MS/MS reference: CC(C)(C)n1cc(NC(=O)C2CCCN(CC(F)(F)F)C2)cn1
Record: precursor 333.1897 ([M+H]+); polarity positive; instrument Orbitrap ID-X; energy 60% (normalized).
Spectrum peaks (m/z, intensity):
55.0542	6	C4H7+
57.0698	4	C4H9+
67.0541	6	C5H7+
84.0555	5	C3H6N3+
96.0555	4	C4H6N3+
110.0211	8	C3H3F3N+
110.0348	8	C4H4N3O+
112.0369	4	C3H5F3N+
122.0713	2	C6H8N3+
126.0524	13	C4H7F3N+
138.0525	19	C5H7F3N+
166.0838	100	C7H11F3N+
